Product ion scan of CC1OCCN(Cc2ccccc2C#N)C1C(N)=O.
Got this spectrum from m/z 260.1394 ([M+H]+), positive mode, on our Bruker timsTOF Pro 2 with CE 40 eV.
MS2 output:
>30% | 116.0499 [C8H6N+]
5-30% | 84.0448 [C4H6NO+], 89.0387 [C7H5+], 99.0682 [C5H9NO+], 215.1183 [C13H15N2O+]
<5% | 169.0762 [C11H9N2+], 171.0923 [C11H11N2+], 187.0871 [C11H11N2O+]
